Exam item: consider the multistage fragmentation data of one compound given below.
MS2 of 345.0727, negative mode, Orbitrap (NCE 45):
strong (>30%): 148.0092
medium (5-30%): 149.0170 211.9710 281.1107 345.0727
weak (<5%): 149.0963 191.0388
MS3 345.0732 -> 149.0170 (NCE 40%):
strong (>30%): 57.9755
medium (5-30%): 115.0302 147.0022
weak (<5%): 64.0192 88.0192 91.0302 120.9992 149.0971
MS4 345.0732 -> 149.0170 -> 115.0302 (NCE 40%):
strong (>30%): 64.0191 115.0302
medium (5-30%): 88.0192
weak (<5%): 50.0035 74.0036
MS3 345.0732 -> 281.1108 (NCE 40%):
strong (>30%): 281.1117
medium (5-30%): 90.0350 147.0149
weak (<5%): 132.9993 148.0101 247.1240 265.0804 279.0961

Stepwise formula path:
C17H17N2O2S2- -(C10H12O2S)-> C7H5N2S- -(H2S)-> C7H3N2-
ADDUCT	[M-H]-
FORMULA	C17H18N2O2S2
SMILES	Cc1cc(C)c(C)c(S(=O)(=O)Nc2ccc3ncsc3c2)c1C
